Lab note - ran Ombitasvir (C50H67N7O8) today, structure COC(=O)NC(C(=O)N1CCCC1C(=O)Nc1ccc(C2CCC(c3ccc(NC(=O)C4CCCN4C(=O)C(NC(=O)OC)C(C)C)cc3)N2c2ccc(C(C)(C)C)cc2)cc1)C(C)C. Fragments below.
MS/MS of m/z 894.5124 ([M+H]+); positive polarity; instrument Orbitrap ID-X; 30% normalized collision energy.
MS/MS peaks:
(255.1334,5)  (130.0858,6)  (70.0647,100)
